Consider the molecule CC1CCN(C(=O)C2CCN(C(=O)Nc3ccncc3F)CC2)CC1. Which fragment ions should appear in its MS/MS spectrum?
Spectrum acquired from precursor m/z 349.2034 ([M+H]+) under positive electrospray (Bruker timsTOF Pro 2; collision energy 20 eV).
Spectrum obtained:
100.114:51[C6H14N+] 139.031:149[C6H4FN2O+] 211.182:999[C12H23N2O+]
